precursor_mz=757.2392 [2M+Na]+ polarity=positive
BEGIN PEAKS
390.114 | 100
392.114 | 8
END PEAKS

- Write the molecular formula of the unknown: C21H21NO3S
- Which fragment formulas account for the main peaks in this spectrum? 390.114 C21H21NNaO3S+
- Which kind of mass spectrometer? Bruker timsTOF Pro 2
- Collision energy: 20 eV
- Collision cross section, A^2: 259.3
